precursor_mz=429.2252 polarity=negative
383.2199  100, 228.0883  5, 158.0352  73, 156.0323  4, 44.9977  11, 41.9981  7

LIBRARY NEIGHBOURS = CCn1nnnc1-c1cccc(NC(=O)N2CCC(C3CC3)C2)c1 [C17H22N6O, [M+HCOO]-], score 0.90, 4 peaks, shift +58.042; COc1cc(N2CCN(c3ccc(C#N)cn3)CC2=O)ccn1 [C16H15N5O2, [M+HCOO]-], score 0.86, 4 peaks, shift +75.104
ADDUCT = [M+HCOO]-
FORMULA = C20H28N6O2
NEUTRAL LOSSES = CH2O2 (formic acid from the adduct) to 383.2199
SMILES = CN(C)c1ncn(-c2cccc(NC(=O)N3CCC(C4CCOCC4)C3)c2)n1
INSTRUMENT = Orbitrap ID-X
COLLISION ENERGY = stepped or merged NCE 15/20/60
